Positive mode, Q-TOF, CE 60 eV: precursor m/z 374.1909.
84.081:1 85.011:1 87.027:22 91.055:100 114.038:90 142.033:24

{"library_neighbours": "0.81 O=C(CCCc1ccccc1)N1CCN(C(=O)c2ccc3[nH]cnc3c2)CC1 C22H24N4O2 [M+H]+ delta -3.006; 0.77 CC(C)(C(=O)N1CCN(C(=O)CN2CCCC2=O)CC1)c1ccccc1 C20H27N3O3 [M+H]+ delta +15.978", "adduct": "[M+H]+", "formula": "C20H27N3O2S", "fragments": "142.033 C6H8NOS+, 114.038 C5H8NS+, 91.055 C7H7+", "smiles": "Cc1sc(=O)n(CC(=O)N2CCCN(Cc3ccccc3)CC2C)c1C"}
